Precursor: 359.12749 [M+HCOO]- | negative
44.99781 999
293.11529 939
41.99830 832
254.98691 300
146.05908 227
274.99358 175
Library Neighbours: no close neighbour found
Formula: C15H15FN6O
Precursor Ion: C16H16FN6O3-
Diagnostic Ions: 41.99830 = cyanate
Smiles: n1c(C)c2cc(NC(=O)NCc3ncccc3F)cnc2n1C
Instrument: Orbitrap ID-X, MSn scans merged into one pseudo-MS2
Collision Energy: stepped or merged NCE 15/20/40/60
